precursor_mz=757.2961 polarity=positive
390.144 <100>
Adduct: [2M+Na]+
Formula: C20H21N3O4
Instrument: Bruker timsTOF Pro 2
Collision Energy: 20 eV
Ccs: 268.1
